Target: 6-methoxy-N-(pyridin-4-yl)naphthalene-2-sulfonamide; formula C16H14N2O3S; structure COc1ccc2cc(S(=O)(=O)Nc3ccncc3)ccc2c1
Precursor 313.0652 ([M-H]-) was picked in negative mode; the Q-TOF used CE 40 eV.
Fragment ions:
234.080:100 207.070:32 233.073:29 298.043:9 158.037:6 206.062:4 232.066:3 142.043:2 93.047:2
